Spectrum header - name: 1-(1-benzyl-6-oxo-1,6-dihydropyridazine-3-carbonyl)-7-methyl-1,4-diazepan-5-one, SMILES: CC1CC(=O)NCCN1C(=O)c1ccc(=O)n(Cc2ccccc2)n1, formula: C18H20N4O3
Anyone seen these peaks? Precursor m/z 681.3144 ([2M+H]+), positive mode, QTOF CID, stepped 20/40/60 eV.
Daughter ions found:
91.0552 16 C7H7+
255.1254 10 C14H15N4O+
256.1090 21 C14H14N3O2+
273.1360 5 C14H17N4O2+
299.1503 31 C16H19N4O2+
341.1619 100 C18H21N4O3+
CCS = 242.2
